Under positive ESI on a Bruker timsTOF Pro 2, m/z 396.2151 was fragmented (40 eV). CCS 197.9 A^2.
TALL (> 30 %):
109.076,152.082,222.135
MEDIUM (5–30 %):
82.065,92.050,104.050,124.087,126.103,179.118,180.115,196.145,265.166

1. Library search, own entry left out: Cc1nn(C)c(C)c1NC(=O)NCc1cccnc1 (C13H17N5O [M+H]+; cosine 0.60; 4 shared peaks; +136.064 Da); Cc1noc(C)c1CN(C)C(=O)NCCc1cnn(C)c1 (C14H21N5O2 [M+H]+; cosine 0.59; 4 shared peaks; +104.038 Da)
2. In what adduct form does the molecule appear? [M+H]+
3. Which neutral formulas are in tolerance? C20H25N7O2 (+2.2 ppm), C16H31ClFN5O3 (-5.4 ppm), C12H26FN9O5 (+9.4 ppm); 59 CHNOPSFCl formulas within 10 ppm
4. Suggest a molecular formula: C20H25N7O2
5. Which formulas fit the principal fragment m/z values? 179.118 C10H15N2O+, 152.082 C7H10N3O+, 109.076 C6H9N2+
6. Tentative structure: CC(C)c1nc(C2CCN(C(=O)C(C)n3nnc(-c4ccccc4)n3)CC2)no1
